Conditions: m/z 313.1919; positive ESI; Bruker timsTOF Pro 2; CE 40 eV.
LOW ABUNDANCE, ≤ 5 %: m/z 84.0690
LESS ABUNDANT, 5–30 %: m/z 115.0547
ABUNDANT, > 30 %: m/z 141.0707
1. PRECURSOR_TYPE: [M+H]+
2. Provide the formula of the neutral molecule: C19H24N2O2
3. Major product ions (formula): 141.0707 C11H9+
4. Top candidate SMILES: CCC(C(=O)O)N1CCN(Cc2cccc3ccccc23)CC1
